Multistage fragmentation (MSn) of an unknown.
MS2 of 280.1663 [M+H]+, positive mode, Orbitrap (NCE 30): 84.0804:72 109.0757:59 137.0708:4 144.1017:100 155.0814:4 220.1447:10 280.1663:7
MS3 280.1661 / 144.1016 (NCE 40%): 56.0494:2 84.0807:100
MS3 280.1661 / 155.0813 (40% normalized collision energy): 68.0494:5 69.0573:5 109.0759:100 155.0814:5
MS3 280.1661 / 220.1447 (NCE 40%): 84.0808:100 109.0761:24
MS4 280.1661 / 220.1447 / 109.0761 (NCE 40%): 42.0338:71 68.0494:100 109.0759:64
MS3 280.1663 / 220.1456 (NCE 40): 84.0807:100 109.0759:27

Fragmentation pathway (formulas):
C14H22N3O3+, minus C7H8N2O gives C7H14NO2+
C14H22N3O3+, minus C2H4O2 gives C12H18N3O+, minus C6H9NO gives C6H9N2+
Q: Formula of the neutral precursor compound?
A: C14H21N3O3
Q: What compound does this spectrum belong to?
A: 2-{1-[2-(3,5-dimethyl-1H-pyrazol-4-yl)acetyl]piperidin-2-yl}acetic acid
Q: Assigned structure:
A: Cc1n[nH]c(C)c1CC(=O)N1CCCCC1CC(=O)O
